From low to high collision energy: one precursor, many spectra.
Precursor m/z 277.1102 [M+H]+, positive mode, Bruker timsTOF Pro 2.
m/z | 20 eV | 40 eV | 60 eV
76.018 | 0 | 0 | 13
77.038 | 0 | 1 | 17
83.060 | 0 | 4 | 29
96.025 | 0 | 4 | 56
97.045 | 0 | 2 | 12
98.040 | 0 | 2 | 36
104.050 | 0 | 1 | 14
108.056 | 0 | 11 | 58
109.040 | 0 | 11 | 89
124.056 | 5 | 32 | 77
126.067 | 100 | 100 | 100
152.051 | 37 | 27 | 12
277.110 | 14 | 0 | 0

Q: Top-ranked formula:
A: C13H13FN4O2
Q: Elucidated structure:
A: Cc1cc(NC(=O)CCc2cncc(F)c2)nc(=O)[nH]1
